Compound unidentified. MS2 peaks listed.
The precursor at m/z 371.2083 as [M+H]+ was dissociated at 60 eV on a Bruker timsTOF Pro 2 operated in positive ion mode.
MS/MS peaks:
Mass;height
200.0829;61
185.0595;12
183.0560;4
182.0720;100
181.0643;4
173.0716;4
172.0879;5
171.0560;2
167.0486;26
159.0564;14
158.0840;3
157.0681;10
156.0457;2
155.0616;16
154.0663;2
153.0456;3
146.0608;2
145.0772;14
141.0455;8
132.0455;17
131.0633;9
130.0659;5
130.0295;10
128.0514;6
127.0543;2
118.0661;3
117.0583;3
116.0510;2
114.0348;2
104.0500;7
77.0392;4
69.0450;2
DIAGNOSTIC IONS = 77.0392 = phenyl
FORMULA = C20H26N4O3
SMILES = c1(NC(=O)N2CCOC3(CCOCC3)CC2)cn(C)nc1-c1ccccc1
